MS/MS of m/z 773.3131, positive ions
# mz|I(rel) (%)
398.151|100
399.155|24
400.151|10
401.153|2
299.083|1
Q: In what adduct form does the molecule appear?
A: [2M+Na]+
Q: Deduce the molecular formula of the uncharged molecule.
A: C19H25N3O3S
Q: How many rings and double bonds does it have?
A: 9
Q: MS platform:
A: Bruker timsTOF Pro 2
Q: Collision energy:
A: 40 eV
Q: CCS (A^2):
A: 276.2
